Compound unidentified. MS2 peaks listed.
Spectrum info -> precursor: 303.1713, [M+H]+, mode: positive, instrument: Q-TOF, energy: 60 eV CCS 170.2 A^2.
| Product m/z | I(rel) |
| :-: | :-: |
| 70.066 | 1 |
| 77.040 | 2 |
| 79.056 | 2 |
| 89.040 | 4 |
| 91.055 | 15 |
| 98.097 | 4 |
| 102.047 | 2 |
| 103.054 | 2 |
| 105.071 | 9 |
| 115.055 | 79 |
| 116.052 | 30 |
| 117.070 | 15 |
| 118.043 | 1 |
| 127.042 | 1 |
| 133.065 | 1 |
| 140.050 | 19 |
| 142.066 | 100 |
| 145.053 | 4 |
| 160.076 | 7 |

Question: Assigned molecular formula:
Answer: C17H22N2O3
Question: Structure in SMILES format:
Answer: CC1(C(=O)O)CCCN(C(=O)N2CCc3ccccc3C2)C1
